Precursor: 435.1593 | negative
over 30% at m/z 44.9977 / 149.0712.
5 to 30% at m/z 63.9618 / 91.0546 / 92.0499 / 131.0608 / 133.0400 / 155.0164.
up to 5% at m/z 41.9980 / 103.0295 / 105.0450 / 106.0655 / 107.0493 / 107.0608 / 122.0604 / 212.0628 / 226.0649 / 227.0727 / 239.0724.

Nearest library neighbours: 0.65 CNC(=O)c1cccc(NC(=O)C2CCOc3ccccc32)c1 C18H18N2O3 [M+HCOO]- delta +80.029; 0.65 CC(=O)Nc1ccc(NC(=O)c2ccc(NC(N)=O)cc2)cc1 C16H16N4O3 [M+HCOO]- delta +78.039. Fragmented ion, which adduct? [M+HCOO]-. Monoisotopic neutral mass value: 390.1604. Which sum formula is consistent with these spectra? C21H19FN6O. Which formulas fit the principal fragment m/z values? 107.0608 C6H7N2-, 92.0499 C6H6N-. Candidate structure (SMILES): c1cc(F)ccc1-c1nc2cnccn2c1NCCC(=O)NCc1ccccn1. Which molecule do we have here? 3-{[2-(4-FLUOROPHENYL)IMIDAZO[1,2-A]PYRAZIN-3-YL]AMINO}-N-[(PYRIDIN-2-YL)METHYL]PROPANAMIDE. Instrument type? Orbitrap ID-X. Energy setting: NCE 60%.
